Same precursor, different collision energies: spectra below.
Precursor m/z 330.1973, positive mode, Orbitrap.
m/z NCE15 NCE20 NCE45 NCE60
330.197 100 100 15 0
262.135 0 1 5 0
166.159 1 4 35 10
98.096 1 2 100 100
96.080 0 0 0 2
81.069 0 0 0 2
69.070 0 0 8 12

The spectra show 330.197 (C19H25FN3O+) as the strongest signal at low energy, with 98.096 (C6H12N+) taking its place at high energy.
Name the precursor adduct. [M+H]+
Key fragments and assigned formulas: 166.159 C11H20N+, 98.096 C6H12N+, 69.070 C5H9+
Chemical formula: C19H24FN3O
Structure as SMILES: O=c1c2ccc(F)cc2ncn1CC1CCN(C2CCCC2)CC1
